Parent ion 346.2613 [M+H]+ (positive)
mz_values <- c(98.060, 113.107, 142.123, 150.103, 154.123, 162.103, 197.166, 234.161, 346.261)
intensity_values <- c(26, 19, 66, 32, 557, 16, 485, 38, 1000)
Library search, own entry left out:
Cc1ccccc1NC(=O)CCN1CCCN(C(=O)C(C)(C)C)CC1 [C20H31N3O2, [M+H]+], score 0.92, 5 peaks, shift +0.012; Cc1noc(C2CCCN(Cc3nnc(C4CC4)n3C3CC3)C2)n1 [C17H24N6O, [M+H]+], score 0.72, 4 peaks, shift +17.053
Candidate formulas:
C17H36N3O2P (-1.4 ppm), C19H31N5O (+3.4 ppm), C19H39NS2 (+4.7 ppm), C16H35N5OS (-6.4 ppm), C14H31F4N5 (+7.1 ppm); 8 CHNOPSFCl formulas within 10 ppm
Best-fit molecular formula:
C19H31N5O
Top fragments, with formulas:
197.166 C11H21N2O+; 154.123 C9H16NO+; 150.103 C8H12N3+; 142.123 C8H16NO+
Structure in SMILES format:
N1(C(=O)C(C)(C)C)CCCN(Cc2nnc(C3CC3)n2C2CC2)CC1
Instrument:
Bruker timsTOF Pro 2
Which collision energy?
stepped 20/40/60 eV
Collision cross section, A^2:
186.1
